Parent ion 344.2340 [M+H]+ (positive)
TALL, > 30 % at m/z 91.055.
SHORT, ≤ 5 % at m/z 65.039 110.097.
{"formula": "C20H29N3O2", "diagnostic_ions": "91.055 = benzyl/tropylium", "smiles": "CC1CC(NC(=O)C2CCCC(=O)N2)CC(C)N1Cc1ccccc1", "instrument": "Bruker timsTOF Pro 2", "collision_energy": "60 eV", "ccs": "186.6"}
